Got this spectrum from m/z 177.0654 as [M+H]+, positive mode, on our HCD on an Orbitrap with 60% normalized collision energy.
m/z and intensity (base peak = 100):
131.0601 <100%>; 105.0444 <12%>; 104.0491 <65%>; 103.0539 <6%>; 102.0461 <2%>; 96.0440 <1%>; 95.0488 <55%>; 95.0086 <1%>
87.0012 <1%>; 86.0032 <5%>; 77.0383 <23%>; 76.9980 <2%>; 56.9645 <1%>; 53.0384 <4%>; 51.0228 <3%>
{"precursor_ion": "C9H9N2O2+", "formula": "C9H8N2O2", "smiles": "O=C(O)Cc1[nH]nc2ccccc12", "name": "2-(1H-indazol-3-yl)acetic acid"}
